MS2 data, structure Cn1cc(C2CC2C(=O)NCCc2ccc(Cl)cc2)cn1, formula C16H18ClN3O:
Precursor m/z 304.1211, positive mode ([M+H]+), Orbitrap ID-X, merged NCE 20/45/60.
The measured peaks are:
- strong (>30%): 103.0543 [C8H7+]; 121.0758 [C7H9N2+]; 139.0308 [C8H8Cl+]; 149.0705 [C8H9N2O+]; 304.1212 [C16H19ClN3O+]
- medium (5-30%): 80.0494 [C5H6N+]; 94.0651 [C6H8N+]; 95.0493 [C6H7O+]
